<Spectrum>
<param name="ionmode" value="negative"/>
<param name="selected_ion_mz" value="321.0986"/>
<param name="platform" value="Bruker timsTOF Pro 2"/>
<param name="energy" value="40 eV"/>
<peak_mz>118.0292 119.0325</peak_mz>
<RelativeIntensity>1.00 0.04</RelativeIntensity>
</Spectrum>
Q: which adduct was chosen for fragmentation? [M-H]-. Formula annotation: C17H14N4O3. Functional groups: amide, nitrile, benzene ring, furan, pyrazole. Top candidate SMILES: N#Cc1cccc(OCc2ccoc2C(=O)NCc2cc[nH]n2)c1.
